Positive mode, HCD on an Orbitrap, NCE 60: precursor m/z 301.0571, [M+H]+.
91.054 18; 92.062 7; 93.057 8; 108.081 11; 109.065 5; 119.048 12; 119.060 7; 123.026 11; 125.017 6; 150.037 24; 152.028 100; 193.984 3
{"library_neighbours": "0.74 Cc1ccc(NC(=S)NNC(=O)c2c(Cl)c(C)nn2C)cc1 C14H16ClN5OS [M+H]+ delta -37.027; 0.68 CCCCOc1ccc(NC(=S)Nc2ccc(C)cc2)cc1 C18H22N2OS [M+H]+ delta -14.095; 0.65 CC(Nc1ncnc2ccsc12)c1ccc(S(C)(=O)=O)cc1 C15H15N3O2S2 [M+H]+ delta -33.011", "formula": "C14H12N4S2", "precursor_ion": "C14H13N4S2+", "fragments": "152.028 C6H6N3S+; 150.037 C8H8NS+; 91.054 C7H7+", "rdbe": "11", "smiles": "Cc1ccc(NC(=S)Nc2ccc3nsnc3c2)cc1"}
